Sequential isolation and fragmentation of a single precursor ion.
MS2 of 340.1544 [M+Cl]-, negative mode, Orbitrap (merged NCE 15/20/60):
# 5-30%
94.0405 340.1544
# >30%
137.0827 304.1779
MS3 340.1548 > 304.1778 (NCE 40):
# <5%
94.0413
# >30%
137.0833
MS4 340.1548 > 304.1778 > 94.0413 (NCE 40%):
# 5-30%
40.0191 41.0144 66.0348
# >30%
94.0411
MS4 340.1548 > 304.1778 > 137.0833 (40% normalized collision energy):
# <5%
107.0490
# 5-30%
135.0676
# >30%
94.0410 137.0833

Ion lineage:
C15H23ClN5O2- -(ClH)-> C15H22N5O2- -(C11H18N2O2)-> C4H4N3-
C15H23ClN5O2- -(ClH)-> C15H22N5O2- -(C9H13NO2)-> C6H9N4-
formula	C15H23N5O2
smiles	C(C)(=O)NC1(C(=O)N2CCC(c3ncn[nH]3)C2)CCCCC1
